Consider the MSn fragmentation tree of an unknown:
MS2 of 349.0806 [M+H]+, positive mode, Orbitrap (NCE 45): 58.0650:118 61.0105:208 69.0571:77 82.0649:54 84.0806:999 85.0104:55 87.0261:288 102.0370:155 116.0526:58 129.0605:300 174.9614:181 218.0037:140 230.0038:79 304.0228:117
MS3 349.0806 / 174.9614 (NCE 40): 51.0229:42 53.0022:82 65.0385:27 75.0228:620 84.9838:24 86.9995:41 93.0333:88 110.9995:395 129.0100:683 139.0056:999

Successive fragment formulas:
C14H22ClN2O2S2+, minus C8H18N2S gives C6H4ClO2S+
Elemental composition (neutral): C14H21ClN2O2S2. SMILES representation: CN(C)CC1CSCCCN1S(=O)(=O)c1cccc(Cl)c1.
